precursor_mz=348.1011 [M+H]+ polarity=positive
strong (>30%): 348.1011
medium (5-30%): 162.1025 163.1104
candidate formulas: C16H17N3O4S (-0.4 ppm), C8H19ClFN7O3S (-1.3 ppm), C11H18ClN7O2S (+2.0 ppm); 43 CHNOPSFCl formulas within 5 ppm
formula: C16H17N3O4S
fragments: 163.1104 C9H13N3+; 162.1025 C9H12N3+
smiles: c12cccc(S(=O)(=O)Nc3ccc(N4CCCC4)nc3)c1OCO2
name: N-[6-(pyrrolidin-1-yl)pyridin-3-yl]-1,3-dioxaindane-4-sulfonamide
instrument: Orbitrap ID-X
collision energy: 20% (normalized)
